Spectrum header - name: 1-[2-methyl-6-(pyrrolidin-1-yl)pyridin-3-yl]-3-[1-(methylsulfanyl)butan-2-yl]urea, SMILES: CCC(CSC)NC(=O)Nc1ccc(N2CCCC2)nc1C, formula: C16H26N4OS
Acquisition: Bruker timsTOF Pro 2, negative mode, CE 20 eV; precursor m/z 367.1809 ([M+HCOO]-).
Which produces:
peakList = [(176.1180, 41.0, "C10H14N3-"), (273.1718, 9.0, "C15H21N4O-"), (321.1754, 100.0, "C16H25N4OS-")]
